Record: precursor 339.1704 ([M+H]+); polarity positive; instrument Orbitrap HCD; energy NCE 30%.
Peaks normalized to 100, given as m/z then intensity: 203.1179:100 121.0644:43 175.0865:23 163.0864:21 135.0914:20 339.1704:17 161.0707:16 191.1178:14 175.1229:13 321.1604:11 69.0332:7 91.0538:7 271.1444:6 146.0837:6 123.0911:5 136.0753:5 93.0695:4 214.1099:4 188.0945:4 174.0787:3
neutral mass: 338.1630
precursor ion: C20H23N2O3+
fragments: 203.1179 C12H15N2O+, 191.1178 C11H15N2O+, 175.1229 C11H15N2+, 175.0865 C10H11N2O+, 163.0864 C9H11N2O+, 161.0707 C9H9N2O+, 135.0914 C8H11N2+, 121.0644 C8H9O+
formula: C20H22N2O3
rdbe: 11
groups: amide, benzene ring
smiles: Cc1cccc(OCC(=O)Nc2cccc(NC(=O)C3CC3)c2C)c1
